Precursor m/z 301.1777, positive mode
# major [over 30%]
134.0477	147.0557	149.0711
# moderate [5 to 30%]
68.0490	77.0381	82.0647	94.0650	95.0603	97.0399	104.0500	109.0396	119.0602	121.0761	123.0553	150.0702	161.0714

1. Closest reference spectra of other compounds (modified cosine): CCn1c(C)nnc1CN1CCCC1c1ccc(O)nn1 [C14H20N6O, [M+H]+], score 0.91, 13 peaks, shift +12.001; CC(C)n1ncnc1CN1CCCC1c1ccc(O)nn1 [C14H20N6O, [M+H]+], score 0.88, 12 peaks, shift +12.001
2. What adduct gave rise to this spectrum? [M+H]+
3. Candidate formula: C15H20N6O
4. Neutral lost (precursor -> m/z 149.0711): C7H12N4
5. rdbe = 9
6. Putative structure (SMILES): n1nc(O)ccc1C1CCCN1Cc1nc(C2CC2)nn1C
7. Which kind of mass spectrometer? Bruker timsTOF Pro 2
8. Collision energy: 60 eV
9. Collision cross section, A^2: 169.6
